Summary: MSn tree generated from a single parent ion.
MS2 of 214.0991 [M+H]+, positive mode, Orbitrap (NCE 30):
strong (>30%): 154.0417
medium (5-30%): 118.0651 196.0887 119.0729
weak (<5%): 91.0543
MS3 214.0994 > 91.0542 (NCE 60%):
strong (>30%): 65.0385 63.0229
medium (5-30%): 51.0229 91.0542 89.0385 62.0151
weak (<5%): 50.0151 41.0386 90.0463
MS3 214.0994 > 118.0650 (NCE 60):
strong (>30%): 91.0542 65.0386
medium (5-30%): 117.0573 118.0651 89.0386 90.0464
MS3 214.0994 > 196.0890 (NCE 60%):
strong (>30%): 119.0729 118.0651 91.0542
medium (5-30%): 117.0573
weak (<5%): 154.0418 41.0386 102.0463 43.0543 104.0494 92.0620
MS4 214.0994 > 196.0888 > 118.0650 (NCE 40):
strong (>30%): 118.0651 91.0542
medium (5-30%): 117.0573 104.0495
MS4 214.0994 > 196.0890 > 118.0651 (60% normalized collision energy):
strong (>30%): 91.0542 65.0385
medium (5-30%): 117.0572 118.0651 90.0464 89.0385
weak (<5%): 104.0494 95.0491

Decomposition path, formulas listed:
C11H17ClNO+ -(C4H10ClNO)-> C7H7+
C11H17ClNO+ -(C3H9ClO)-> C8H8N+
C11H17ClNO+ -(H2O)-> C11H15ClN+ -(C3H7Cl)-> C8H8N+
C11H17ClNO+ -(H2O)-> C11H15ClN+ -(C3H7Cl)-> C8H8N+
FORMULA	C11H16ClNO
NAME	Clorprenaline
SMILES	CC(C)NCC(O)c1ccccc1Cl
